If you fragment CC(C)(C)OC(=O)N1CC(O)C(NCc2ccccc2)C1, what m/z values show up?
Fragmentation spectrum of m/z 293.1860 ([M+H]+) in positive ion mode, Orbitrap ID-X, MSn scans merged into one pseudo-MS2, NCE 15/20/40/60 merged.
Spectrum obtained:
57.070	25
65.038	130
91.054	1000
176.107	23
193.133	347
237.123	452
